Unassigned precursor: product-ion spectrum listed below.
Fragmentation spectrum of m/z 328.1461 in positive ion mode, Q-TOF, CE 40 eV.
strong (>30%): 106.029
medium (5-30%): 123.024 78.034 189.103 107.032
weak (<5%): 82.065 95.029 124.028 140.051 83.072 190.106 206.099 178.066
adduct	[M+H]+
neutral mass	327.1383
fragments	123.024 C7H4FO+; 106.029 C6H4NO+; 82.065 C5H8N+; 78.034 C5H4N+
formula	C18H18FN3O2
groups	amide; tertiary amine; nitrile; benzene ring; piperidine; furan; aryl fluoride
smiles	N#Cc1ccc(CN2CCC(NC(=O)c3ccccc3F)CC2)o1
name	N-{1-[(5-cyanofuran-2-yl)methyl]piperidin-4-yl}-2-fluorobenzamide
